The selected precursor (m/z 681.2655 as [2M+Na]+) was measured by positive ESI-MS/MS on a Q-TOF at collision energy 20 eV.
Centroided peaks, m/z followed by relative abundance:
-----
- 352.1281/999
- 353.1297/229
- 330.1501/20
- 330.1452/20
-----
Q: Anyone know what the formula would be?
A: C17H19N3O4
